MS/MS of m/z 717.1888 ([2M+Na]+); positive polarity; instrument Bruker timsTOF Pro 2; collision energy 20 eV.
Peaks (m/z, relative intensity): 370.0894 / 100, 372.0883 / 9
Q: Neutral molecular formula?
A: C18H18FNO3S
Q: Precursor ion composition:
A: C36H36F2N2NaO6S2+
